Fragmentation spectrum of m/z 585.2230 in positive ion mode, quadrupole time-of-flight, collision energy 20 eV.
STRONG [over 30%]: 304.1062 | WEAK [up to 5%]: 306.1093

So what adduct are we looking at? [2M+Na]+. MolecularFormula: C16H15N3O2. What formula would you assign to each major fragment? 304.1062 C16H15N3NaO2+.
